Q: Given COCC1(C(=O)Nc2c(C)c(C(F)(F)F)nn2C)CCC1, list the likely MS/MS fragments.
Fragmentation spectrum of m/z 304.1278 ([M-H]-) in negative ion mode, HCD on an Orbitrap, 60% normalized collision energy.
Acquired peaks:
# +++ (>30%)
178.0600 [C6H7F3N3-] 84.0090
# ++ (5-30%)
246.0865 [C10H11F3N3O-] 41.9983 [CNO-] 246.0504 [C9H7F3N3O2-] 176.0445 [C6H5F3N3-] 190.0234 [C6H3F3N3O-] 203.0443 [C8H6F3N2O-] 216.0760 [C9H9F3N3-] 163.0364 276.0974 [C11H13F3N3O2-] 177.0522 55.0187 [C3H3O-] 164.0445 [C5H5F3N3-] 68.9956 [CF3-] 217.0595 [C9H8F3N2O-] 79.0300 156.0381 [C6H4F2N3-]
# + (<5%)
244.0710 [C10H9F3N3O-] 228.0761 [C10H9F3N3-]
